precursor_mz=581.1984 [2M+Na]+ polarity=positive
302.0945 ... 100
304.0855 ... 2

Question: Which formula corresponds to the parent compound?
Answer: C13H17N3O2S
Question: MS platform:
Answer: Bruker timsTOF Pro 2
Question: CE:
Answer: 20 eV
Question: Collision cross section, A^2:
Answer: 235.8
